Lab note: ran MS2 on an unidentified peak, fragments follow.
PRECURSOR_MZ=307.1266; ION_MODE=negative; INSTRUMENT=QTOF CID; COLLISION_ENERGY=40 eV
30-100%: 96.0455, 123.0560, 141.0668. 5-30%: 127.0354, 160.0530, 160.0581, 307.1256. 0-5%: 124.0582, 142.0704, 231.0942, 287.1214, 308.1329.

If [M-H]- is correct, the neutral compound is 307.1266 + 1.0073 = 308.1339 Da.
Mass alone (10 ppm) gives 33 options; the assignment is C16H18F2N2O2, error +0.8 ppm, RDBE 8.
Main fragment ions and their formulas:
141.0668 C6H9N2O2-, loss of C10H8F2
127.0354 C7H5F2-, loss of C9H12N2O2
123.0560 C6H7N2O-, loss of C10H10F2O
96.0455 C5H6NO-, loss of C11H11F2NO
The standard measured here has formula C16H18F2N2O2 and structure O=C1CCCC(C(=O)NC2CCCc3c(F)cc(F)cc32)N1.
